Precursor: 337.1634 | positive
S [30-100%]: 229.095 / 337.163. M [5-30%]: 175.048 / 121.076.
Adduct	[M+H]+
Formula	C17H19F3N4
Precursor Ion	C17H20F3N4+
Smiles	CN(c1ccccn1)C1CCN(c2ccc(C(F)(F)F)cn2)CC1
Instrument	Orbitrap ID-X
Collision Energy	NCE 20
